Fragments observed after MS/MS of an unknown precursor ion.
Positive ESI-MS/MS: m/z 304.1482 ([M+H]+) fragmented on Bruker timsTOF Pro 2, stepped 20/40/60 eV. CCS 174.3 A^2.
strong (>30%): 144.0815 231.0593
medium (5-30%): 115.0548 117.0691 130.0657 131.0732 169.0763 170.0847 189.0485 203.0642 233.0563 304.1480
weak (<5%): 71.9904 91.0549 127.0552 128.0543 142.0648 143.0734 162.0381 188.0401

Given [M+H]+, one obtains M = 304.1482 - 1.0073 = 303.1409 Da.
Candidates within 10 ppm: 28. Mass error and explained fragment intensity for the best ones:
C16H21N3OS +1.3 ppm, 98%
C18H22ClNO +6.4 ppm, 96%
C9H18FN9S +6.4 ppm, 98%
C17H22NO2P +7.0 ppm, 96%
Product-ion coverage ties C16H21N3OS with C9H18FN9S; formula assigned as C16H21N3OS (+1.3 ppm, RDBE 8).
Main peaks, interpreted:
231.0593 C12H11N2OS+, loss of diethylamine (C4H11N)
203.0642 C11H11N2S+, loss of C5H11NO
189.0485 C10H9N2S+, loss of C6H13NO
91.0549 C7H7+, loss of C9H15N3OS
Bond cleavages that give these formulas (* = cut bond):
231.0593 *C(=O)CSc1nccn1-c1cccc(C)c1
203.0642 *CSc1nccn1-c1cccc(C)c1
189.0485 *Sc1nccn1-c1cccc(C)c1
91.0549 *c1cccc(C)c1
Identified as CCN(CC)C(=O)CSc1nccn1-c1cccc(C)c1 (molecular formula C16H21N3OS).
